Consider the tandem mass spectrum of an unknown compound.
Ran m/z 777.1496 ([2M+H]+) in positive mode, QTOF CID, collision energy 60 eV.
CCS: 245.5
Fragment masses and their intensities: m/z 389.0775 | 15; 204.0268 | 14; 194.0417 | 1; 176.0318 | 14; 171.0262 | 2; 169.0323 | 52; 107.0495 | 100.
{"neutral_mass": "388.0705", "precursor_ion": "C32H31F6N4O8S2+", "fragments": "204.0268 C8H5F3NO2+, 176.0318 C7H5F3NO+", "formula": "C16H15F3N2O4S", "rdbe": "9", "groups": "amide, benzene ring, pyridine, trifluoromethyl", "smiles": "CS(=O)(=O)c1ccc(CNC(=O)c2cccc(OCC(F)(F)F)n2)cc1", "name": "N-[(4-methanesulfonylphenyl)methyl]-6-(2,2,2-trifluoroethoxy)pyridine-2-carboxamide"}
